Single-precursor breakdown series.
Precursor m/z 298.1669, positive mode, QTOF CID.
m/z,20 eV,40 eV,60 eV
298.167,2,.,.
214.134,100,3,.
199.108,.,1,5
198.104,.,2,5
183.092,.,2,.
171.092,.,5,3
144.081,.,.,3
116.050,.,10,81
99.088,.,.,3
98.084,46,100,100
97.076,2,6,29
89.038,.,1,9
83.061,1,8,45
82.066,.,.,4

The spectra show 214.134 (C13H16N3+) as the strongest signal at low energy, with 98.084 (C5H10N2+) taking its place at high energy.
Which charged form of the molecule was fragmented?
[M+H]+
Determine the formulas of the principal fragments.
214.134 C13H16N3+; 116.050 C8H6N+; 98.084 C5H10N2+; 97.076 C5H9N2+; 83.061 C4H7N2+
Formula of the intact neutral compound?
C16H19N5O
Predicted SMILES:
c1(CN2CCN(C)C(c3nc(C)no3)C2)ccccc1C#N
